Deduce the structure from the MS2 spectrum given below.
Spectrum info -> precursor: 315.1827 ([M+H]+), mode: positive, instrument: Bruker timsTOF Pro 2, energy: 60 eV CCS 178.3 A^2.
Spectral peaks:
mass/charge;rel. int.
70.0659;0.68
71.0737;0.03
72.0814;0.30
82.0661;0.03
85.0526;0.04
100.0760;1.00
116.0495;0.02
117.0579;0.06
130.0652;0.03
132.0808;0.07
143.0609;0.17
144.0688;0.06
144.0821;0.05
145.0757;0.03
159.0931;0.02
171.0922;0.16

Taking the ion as [M+H]+, the neutral mass is 315.1827 - 1.0073 = 314.1754 Da.
Formula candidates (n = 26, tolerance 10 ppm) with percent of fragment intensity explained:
C10H22N10S +1.5 ppm, 87%
C8H24FN8O2P +3.3 ppm, 99%
C17H22N4O2 +3.7 ppm, 100%
C10H19FN10O +8.6 ppm, 94%
Chosen: C17H22N4O2. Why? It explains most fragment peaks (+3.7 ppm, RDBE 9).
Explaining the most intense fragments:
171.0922 C11H11N2+, loss of C6H12N2O2
143.0609 C9H7N2+, loss of C8H16N2O2
100.0760 C5H10NO+, loss of C12H13N3O; methylene-morpholinium
72.0814 C4H10N+, loss of C13H13N3O2
70.0659 C4H8N+, loss of C13H15N3O2
Fragment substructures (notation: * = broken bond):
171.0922 *CCC(C#N)(CC*)c1ccccn1
100.0760 *C1CN(C)CCO1
72.0814 *CCN(C)C*
70.0659 *CCN(C)C*
The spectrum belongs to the C17H22N4O2 compound CN1CCOC(C(=O)N2CCC(C#N)(c3ccccn3)CC2)C1.
